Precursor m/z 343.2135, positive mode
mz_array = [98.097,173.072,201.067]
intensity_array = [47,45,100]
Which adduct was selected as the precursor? [M+H]+
Candidate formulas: C16H27FN4O3 (-1.4 ppm), C19H26N4O2 (+1.9 ppm), C11H30N6O4S (+3.8 ppm); 35 CHNOPSFCl formulas within 10 ppm
Which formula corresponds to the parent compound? C19H26N4O2
Annotate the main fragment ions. 201.067 C11H9N2O2+, 173.072 C10H9N2O+, 98.097 C6H12N+
Identify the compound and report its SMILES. CN(C)CC1CCN(C(=O)CCc2nc3ccccc3c(=O)[nH]2)CC1
Instrument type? Bruker timsTOF Pro 2
Which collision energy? 40 eV
Collision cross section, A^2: 178.1
